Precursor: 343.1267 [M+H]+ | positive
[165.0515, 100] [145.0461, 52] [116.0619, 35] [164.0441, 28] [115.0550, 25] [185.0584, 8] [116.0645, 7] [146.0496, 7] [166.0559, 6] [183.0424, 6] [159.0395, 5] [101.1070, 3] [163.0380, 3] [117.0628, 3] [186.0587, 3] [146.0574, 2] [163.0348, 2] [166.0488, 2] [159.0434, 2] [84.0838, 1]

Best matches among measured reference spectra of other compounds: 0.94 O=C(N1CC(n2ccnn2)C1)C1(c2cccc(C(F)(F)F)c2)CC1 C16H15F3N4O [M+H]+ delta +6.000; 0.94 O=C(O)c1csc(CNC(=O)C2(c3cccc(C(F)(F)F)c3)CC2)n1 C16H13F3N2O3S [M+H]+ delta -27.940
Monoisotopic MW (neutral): 342.1191
Which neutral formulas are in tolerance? C11H23N2O8P (+0.6 ppm), C16H17F3N2O3 (+0.9 ppm), C19H16F2N2O2 (+4.2 ppm), C14H16F6N2O (+8.0 ppm); 77 CHNOPSFCl formulas within 10 ppm
Molecular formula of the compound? C16H17F3N2O3
Can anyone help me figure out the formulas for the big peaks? 185.0584 C10H8F3+, 183.0424 C10H6F3+, 165.0515 C10H7F2+, 163.0380 C9H7O3+, 116.0619 C9H8+
What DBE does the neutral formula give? 8
Q: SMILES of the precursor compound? NC(=O)C1CN(C(=O)C2(c3cccc(C(F)(F)F)c3)CC2)CCO1
Instrument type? Bruker timsTOF Pro 2
Which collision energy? 60 eV
CCS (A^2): 170.8
